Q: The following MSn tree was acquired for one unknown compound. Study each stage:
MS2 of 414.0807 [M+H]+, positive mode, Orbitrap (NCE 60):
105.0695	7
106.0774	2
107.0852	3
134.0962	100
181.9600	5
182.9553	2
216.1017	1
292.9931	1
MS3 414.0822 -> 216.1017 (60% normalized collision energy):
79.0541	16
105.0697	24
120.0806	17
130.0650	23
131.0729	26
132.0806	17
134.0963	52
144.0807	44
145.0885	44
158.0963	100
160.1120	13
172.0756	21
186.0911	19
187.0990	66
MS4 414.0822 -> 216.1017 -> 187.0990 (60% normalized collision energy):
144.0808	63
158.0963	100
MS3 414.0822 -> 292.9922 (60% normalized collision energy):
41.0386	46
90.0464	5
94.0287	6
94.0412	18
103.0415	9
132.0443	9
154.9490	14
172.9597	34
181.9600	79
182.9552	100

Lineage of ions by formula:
C20H21BrN3O2+ -(C7H7BrN2)-> C13H14NO2+ -(CHO)-> C12H13NO+
C20H21BrN3O2+ -(C8H11N)-> C12H10BrN2O2+
formula: C20H20BrN3O2
smiles: Cc1ccc(N2CC(C(=O)NN=Cc3ccc(Br)cc3)CC2=O)c(C)c1
